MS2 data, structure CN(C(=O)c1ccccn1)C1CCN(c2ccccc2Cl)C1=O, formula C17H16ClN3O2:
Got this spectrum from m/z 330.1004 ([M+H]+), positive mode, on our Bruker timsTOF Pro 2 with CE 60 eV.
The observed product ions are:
mass_to_charge 77.040; h 22
mass_to_charge 78.035; h 100
mass_to_charge 104.050; h 4
mass_to_charge 105.058; h 6
mass_to_charge 106.030; h 8
mass_to_charge 130.066; h 4
mass_to_charge 131.073; h 3
mass_to_charge 140.027; h 100
Collision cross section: 172.6
